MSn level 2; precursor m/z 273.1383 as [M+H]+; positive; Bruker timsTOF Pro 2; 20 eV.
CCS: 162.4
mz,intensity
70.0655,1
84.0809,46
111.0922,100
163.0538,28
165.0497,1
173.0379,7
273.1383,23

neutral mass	272.1307
candidate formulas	C11H20N4O2S (+1.2 ppm), C10H22ClFN2O3 (+2.7 ppm), C8H21FN4O3S (-3.0 ppm), C6H21ClN8S (+4.3 ppm), C16H17FN2O (-5.4 ppm); 17 CHNOPSFCl formulas within 10 ppm
formula	C11H20N4O2S
diagnostic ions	84.0809 = tetrahydropyridinium (piperidine type)
smiles	Cc1nn(C)c(C)c1S(=O)(=O)NC1CCCNC1
